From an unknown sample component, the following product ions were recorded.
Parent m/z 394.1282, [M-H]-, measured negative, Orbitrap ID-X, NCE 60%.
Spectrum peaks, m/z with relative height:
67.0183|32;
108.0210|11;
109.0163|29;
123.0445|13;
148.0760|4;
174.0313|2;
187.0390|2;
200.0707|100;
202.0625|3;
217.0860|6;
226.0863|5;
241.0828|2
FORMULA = C22H21NO6
SMILES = c1(OC)ccc2c(C)c(CCC(=O)NC(C(=O)O)c3ccccc3)c(=O)oc2c1
NAME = 2-[3-(7-METHOXY-4-METHYL-2-OXO-2H-CHROMEN-3-YL)PROPANAMIDO]-2-PHENYLACETIC ACID
